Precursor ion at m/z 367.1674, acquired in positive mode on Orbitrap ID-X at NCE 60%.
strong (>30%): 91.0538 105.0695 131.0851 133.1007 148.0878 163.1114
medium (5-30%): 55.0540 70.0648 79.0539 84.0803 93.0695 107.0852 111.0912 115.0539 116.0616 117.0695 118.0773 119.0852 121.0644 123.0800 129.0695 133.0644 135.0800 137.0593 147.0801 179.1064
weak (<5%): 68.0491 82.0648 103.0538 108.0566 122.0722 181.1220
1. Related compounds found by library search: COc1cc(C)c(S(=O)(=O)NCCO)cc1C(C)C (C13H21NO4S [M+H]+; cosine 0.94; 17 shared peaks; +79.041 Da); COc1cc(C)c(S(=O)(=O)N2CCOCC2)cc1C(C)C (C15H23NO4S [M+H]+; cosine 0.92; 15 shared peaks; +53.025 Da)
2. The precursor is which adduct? [M+H]+
3. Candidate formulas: C11H20F6N6O (-0.4 ppm), C24H21F3 (+1.6 ppm), C18H26N2O4S (-3.3 ppm), C14H22N8O2S (+4.0 ppm); 39 CHNOPSFCl formulas within 5 ppm
4. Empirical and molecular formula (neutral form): C18H26N2O4S
5. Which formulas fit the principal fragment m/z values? 131.0851 C10H11+; 105.0695 C8H9+; 91.0538 C7H7+
6. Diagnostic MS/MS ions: 91.0538 = benzyl/tropylium
7. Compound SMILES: COc1cc(C)c(S(=O)(=O)N2CCN(C3CC3)C(=O)C2)cc1C(C)C
